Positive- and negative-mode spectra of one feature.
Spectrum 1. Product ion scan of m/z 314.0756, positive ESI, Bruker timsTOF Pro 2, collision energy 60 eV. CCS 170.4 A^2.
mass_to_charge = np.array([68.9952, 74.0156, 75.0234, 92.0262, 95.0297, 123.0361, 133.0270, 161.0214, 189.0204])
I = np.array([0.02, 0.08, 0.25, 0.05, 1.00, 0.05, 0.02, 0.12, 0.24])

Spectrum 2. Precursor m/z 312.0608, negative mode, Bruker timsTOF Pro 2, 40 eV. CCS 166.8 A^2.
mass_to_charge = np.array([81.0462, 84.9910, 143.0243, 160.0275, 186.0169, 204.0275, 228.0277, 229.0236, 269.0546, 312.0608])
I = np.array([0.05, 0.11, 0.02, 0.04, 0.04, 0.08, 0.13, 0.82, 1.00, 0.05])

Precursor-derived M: 313.0683 from 314.0756 as [M+H]+, 313.0681 from 312.0608 as [M-H]-.
FORMULA	C13H10F3N3O3
FRAGMENTS	from the [M+H]+ precursor, 161.0214 C7H4F3O+, 75.0234 C6H3+
SMILES	n1c(NC(=O)c2ccc(OC(F)(F)F)cc2)cc(C)[nH]c1=O
